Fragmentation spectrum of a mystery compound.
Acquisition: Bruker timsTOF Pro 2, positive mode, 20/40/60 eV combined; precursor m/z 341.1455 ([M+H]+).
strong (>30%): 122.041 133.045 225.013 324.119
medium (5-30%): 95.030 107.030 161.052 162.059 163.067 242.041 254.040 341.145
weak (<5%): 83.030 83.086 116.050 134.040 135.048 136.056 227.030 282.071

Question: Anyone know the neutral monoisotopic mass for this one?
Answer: 340.1369
Question: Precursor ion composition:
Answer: C15H22FN4O2S+
Question: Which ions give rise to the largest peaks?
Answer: 324.119 C15H19FN3O2S+; 254.040 C10H9FN3O2S+; 242.041 C9H9FN3O2S+; 225.013 C9H6FN2O2S+; 161.052 C9H6FN2+
Question: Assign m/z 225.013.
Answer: C9H6FN2O2S+
Question: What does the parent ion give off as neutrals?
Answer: H3N (ammonia) to 324.119
Question: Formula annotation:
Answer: C15H21FN4O2S
Question: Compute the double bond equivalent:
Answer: 7
Question: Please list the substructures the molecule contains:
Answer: primary amine; sulfonamide; benzene ring; pyrazole; aryl fluoride
Question: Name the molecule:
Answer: N-(2-amino-2-ethylbutyl)-1-(2-fluorophenyl)-1H-pyrazole-4-sulfonamide
Question: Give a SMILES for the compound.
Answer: CCC(N)(CC)CNS(=O)(=O)c1cnn(-c2ccccc2F)c1
